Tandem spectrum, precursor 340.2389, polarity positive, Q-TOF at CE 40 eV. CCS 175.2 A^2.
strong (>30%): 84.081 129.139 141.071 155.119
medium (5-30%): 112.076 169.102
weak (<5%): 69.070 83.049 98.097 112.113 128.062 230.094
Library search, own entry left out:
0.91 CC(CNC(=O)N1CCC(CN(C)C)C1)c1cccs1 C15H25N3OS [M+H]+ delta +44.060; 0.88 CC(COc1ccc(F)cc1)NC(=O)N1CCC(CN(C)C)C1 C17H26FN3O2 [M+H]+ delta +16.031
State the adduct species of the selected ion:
[M+H]+
Formula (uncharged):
C21H29N3O
What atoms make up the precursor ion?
C21H30N3O+
Which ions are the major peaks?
155.119 C8H15N2O+, 141.071 C11H9+, 84.081 C5H10N+
Which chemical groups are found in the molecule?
tertiary amine; urea; benzene ring; pyrrolidine
Deduced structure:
CC(Cc1ccc2ccccc2c1)NC(=O)N1CCC(CN(C)C)C1
